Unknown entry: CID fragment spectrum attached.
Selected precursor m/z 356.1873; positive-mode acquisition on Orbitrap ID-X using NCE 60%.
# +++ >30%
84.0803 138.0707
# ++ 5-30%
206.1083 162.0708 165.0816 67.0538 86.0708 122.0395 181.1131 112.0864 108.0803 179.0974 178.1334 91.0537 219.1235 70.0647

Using [M+H]+, the arithmetic 356.1873 - 1.0073 gives 355.1800 Da for M.
My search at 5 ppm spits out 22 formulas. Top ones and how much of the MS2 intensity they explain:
C19H30FNS2 -1.0 ppm, 67%
C14H22F5N5 +1.4 ppm, 71%
C19H22FN5O -2.3 ppm, 100%
C14H25N7O2S +2.8 ppm, 70%
The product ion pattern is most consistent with C19H22FN5O (mass error -2.3 ppm, RDBE 11).
Key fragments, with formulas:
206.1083 C11H13FN3+, loss of C8H10N2O
165.0816 C9H10FN2+, loss of C10H13N3O
162.0708 C10H9FN+, loss of C9H14N4O
138.0707 C8H9FN+, loss of C11H14N4O
122.0395 C7H5FN+, loss of C12H18N4O
86.0708 C3H8N3+, loss of C16H15FN2O
67.0538 C5H7+, loss of C14H16FN5O
The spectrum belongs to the C19H22FN5O compound N#CC1C(=O)NC(N2CCN(c3ccccc3F)CC2)=NC12CCCC2.
